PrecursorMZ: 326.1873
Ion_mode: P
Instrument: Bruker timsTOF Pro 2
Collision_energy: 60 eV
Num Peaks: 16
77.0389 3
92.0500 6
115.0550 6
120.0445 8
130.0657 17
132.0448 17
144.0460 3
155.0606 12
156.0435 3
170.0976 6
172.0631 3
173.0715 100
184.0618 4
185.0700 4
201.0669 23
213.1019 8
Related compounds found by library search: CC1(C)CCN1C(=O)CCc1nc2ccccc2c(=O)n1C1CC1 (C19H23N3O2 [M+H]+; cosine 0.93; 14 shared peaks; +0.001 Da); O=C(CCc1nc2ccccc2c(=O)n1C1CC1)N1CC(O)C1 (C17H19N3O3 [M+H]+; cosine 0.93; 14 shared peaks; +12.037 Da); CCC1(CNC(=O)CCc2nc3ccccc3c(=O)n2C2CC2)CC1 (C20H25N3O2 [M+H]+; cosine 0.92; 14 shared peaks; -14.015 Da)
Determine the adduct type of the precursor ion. [M+H]+
Mass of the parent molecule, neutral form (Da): 325.1790
Formula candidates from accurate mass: C16H24FN3O3 (-0.4 ppm), C12H23N9S (+1.0 ppm), C19H23N3O2 (+3.1 ppm), C14H24ClN7 (+5.7 ppm), C9H27N9S2 (-9.4 ppm); 27 CHNOPSFCl formulas within 10 ppm
Formula: C19H23N3O2
Major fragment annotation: 213.1019 C13H13N2O+, 201.0669 C11H9N2O2+, 173.0715 C10H9N2O+, 155.0606 C10H7N2+, 92.0500 C6H6N+
Neutral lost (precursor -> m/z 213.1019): C6H11NO
Structural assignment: C1CC1n1c(CCC(=O)NCC2CCC2)nc2ccccc2c1=O
Compound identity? N-(cyclobutylmethyl)-3-(3-cyclopropyl-4-oxo-3,4-dihydroquinazolin-2-yl)propanamide
